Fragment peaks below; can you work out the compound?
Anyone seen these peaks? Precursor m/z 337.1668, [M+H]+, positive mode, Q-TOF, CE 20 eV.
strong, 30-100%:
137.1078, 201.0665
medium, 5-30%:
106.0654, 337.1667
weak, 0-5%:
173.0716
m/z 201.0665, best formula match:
C11H9N2O2+
Give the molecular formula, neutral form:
C19H20N4O2
Substructures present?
amide, benzene ring, pyridine, pyrimidine
SMILES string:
CC(c1ccccn1)N(C)C(=O)CCc1nc2ccccc2c(=O)[nH]1
